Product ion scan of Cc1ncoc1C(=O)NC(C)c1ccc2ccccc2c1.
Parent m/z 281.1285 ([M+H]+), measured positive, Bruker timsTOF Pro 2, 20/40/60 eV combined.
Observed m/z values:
127.051:100 281.129:74 84.045:51 155.086:38 153.069:10 154.077:7 129.069:6 110.024:5 115.055:5 152.063:3
CCS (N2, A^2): 178.6
